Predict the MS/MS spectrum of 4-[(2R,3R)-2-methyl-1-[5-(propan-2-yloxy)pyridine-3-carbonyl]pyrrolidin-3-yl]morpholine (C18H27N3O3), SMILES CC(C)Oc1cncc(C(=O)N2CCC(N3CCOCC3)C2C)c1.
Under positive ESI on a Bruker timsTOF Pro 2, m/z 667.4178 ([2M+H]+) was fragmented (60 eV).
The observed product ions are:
<masses>96.0451 122.0227 124.0374 166.0878 169.1341 171.1401 292.1657</masses>
<heights>0.07 0.07 0.03 0.06 0.23 0.05 1.00</heights>
Ion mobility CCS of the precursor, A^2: 274.3
